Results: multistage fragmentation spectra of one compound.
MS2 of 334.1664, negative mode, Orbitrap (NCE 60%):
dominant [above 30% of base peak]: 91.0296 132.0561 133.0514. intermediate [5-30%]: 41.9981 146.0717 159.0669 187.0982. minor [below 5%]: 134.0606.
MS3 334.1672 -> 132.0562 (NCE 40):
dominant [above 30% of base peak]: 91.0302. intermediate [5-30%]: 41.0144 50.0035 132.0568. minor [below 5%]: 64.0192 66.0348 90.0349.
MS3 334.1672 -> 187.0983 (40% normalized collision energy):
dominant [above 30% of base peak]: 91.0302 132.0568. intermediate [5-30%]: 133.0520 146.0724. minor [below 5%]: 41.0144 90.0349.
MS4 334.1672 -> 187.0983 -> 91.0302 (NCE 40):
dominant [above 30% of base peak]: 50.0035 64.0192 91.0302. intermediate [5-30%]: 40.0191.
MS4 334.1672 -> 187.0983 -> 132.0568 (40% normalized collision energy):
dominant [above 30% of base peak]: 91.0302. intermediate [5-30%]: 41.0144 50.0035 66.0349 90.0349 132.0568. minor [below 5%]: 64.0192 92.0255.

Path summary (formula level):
C19H20N5O- -(C12H14N2O)-> C7H6N3-
C19H20N5O- -(C9H9NO)-> C10H11N4- -(C3H5N)-> C7H6N3-
Adduct	[M-H]-
Formula	C19H21N5O
Smiles	Cc1ccc(C(=O)N2CCC(Nc3ncnn4cccc34)CC2)cc1
